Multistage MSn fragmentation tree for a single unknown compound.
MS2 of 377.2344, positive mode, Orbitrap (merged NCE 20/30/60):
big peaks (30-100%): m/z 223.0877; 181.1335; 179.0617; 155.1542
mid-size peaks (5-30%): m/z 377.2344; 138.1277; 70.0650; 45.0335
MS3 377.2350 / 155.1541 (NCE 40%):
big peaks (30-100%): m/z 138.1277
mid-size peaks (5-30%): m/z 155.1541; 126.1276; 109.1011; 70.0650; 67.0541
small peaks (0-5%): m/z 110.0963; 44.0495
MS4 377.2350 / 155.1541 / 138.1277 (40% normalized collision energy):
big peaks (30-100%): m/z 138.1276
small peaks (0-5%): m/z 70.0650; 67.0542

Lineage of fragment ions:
C20H30FN4O2+, minus C11H11FN2O2 gives C9H19N2+, minus H3N gives C9H16N+
ADDUCT: [M+H]+
FORMULA: C20H29FN4O2
SMILES: O=C(Nc1cc(F)cc(N2CCOCC2)c1)N1CCC(C2CCCN2)CC1
